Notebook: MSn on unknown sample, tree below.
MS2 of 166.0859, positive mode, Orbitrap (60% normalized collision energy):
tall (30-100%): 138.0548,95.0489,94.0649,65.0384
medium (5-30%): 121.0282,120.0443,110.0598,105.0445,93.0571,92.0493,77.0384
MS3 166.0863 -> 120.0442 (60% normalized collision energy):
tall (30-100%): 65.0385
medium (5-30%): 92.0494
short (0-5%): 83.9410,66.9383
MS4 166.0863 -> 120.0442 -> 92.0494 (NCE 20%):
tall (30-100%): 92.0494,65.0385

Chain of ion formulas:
C9H12NO2+ -(C2H6O)-> C7H6NO+ -(CO)-> C6H6N+
Which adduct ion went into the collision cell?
[M+H]+
Formula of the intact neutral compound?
C9H11NO2
Which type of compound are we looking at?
Benzene and substituted derivatives / Benzoic acids and derivatives
Chemical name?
Ethyl 3-aminobenzoate
Report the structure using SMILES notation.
CCOC(=O)c1cccc(N)c1
